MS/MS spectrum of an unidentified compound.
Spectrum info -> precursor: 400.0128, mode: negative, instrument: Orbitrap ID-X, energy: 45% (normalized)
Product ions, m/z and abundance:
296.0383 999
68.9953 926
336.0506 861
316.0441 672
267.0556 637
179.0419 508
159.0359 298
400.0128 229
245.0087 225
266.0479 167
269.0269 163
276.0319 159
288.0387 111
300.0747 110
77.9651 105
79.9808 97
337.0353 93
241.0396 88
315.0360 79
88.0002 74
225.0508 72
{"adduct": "[M-H]-", "neutral_mass": "401.0213", "precursor_ion": "C16H10ClF3N3O2S-", "fragments": "79.9808 H2NO2S-; 77.9651 NO2S-; 68.9953 CF3-", "formula": "C16H11ClF3N3O2S", "rdbe": "11", "class": "Azoles / Pyrazoles", "groups": "sulfonamide; benzene ring; pyrazole; trifluoromethyl; aryl chloride", "smiles": "c1c(C(F)(F)F)nn(-c2ccc(S(N)(=O)=O)cc2)c1-c1ccc(Cl)cc1"}
